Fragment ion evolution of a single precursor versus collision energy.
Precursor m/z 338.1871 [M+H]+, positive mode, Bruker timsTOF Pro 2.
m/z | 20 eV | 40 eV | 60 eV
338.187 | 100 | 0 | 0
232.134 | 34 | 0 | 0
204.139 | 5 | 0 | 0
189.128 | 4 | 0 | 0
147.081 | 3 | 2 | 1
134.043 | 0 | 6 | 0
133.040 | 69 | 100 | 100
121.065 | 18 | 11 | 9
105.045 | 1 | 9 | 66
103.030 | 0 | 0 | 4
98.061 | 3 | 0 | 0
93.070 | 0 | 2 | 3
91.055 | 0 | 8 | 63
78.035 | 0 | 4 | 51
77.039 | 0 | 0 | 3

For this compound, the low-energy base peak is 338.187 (C20H24N3O2+) and the high-energy base peak is 133.040 (C7H5N2O+).
Question: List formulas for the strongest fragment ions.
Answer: 232.134 C14H18NO2+; 133.040 C7H5N2O+; 121.065 C8H9O+; 105.045 C6H5N2+; 91.055 C7H7+; 78.035 C5H4N+
Question: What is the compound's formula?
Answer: C20H23N3O2
Question: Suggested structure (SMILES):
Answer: COc1ccccc1CC1CCCN(C(=O)c2cc(C#N)cn2C)C1
Question: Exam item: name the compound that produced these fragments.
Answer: 5-{3-[(2-methoxyphenyl)methyl]piperidine-1-carbonyl}-1-methyl-1H-pyrrole-3-carbonitrile
